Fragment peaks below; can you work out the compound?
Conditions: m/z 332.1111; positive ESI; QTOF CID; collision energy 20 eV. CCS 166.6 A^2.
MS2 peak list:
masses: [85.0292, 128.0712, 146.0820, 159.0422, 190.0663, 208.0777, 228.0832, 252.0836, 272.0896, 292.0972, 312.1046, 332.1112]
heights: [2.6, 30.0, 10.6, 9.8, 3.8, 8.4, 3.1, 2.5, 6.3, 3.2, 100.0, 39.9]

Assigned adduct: [M+H]+. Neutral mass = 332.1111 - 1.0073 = 331.1038 Da.
Formula: C15H16F3NO4, +2.1 ppm, RDBE 7 (one of 64 candidates at 10 ppm).
Breaking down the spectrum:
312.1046 C15H16F2NO4+, loss of hydrogen fluoride (FH)
272.0896 C13H13F3NO2+, loss of acetic acid (C2H4O2)
159.0422 C8H6F3+, loss of C7H11NO4
146.0820 C6H12NO3+, loss of C9H5F3O
128.0712 C6H10NO2+, loss of C9H7F3O2
Q: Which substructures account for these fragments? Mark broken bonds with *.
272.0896 *C1CN(C(=O)Cc2ccccc2C(F)(F)F)CCO1
159.0422 *Cc1ccccc1C(F)(F)F
146.0820 *N1CCOC(CC(=O)O)C1
Structure: O=C(O)CC1CN(C(=O)Cc2ccccc2C(F)(F)F)CCO1 (C15H16F3NO4).
Stereochemistry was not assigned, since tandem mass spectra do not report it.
